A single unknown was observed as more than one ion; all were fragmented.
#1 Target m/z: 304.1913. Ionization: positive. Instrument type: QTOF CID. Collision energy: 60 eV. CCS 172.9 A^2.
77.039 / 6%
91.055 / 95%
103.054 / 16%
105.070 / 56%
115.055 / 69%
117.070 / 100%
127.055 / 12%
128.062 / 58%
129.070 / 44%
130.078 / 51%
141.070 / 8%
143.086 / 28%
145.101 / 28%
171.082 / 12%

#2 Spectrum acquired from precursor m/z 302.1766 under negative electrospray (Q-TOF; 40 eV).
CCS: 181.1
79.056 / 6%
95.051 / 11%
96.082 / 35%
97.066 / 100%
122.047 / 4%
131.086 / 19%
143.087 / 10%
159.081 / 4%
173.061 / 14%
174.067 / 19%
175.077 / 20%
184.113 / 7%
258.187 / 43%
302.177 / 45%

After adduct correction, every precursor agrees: 303.1840 from 304.1913 as [M+H]+; 303.1839 from 302.1766 as [M-H]-.
{"formula": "C18H25NO3", "fragments": "from the [M-H]- precursor, 258.187 C17H24NO-; 175.077 C11H11O2-; 174.067 C11H10O2-; 97.066 C6H9O-; 96.082 C6H10N-", "smiles": "CC1(C)CC(NCC2CCCc3ccc(C(=O)O)cc32)CO1", "name": "8-{[(5,5-dimethyloxolan-3-yl)amino]methyl}-5,6,7,8-tetrahydronaphthalene-2-carboxylic acid"}
